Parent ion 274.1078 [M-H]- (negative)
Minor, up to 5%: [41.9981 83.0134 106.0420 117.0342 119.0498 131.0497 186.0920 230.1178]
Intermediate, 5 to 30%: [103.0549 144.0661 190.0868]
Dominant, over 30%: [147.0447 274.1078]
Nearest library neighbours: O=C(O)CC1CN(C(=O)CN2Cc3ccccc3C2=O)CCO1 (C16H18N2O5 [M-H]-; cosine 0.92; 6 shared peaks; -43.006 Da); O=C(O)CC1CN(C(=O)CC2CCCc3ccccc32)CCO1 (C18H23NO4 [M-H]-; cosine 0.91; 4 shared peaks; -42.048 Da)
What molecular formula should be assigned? C15H17NO4
Assign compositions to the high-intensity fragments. 190.0868 C11H12NO2-, 144.0661 C6H10NO3-, 103.0549 C8H7-
Ring/double-bond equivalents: 8
Putative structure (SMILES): O=C(O)CC1CN(C(=O)C2Cc3ccccc32)CCO1
Instrument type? Orbitrap ID-X
Energy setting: stepped or merged NCE 20/30/60
